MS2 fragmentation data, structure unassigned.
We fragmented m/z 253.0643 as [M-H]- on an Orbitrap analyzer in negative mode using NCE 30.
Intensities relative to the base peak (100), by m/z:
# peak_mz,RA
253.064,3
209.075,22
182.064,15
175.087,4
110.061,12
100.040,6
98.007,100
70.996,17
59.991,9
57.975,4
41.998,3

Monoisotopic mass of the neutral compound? 254.0725. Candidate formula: C11H14N2O3S. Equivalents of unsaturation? 6. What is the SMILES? Cc1ncsc1C(=O)N1CCCCC1C(=O)O.
